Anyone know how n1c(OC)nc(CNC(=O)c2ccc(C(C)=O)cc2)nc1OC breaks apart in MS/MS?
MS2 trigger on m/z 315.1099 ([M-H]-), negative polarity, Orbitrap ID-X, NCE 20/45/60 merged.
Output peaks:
**S (> 30 %)** 126.030, 153.041, 315.110
**M (5–30 %)** 119.050, 180.028, 195.051, 256.072
**W (≤ 5 %)** 41.998, 109.999, 158.056, 300.086
